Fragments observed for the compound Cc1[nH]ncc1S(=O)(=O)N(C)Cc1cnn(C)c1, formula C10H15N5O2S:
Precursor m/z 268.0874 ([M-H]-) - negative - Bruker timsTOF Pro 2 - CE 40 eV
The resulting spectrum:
80.0385 100
144.0002 59
96.0334 28
81.0461 5
